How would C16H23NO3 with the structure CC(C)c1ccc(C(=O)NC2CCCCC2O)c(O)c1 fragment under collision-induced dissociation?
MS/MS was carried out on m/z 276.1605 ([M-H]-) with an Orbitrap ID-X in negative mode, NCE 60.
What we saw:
- big peaks [over 30%]: 135.0813; 160.0765
- mid-size peaks [5 to 30%]: 120.0579; 119.0500; 178.0871; 41.9982; 260.1288; 276.1600; 133.0657
- small peaks [up to 5%]: 258.1495; 256.1341; 274.1445
